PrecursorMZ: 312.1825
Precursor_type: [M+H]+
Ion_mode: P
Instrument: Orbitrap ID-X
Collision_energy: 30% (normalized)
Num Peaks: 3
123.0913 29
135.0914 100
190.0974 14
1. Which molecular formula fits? C17H21N5O
2. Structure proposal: CN(C)c1ncccc1CNC(=O)c1ncnc2c1CCCC2
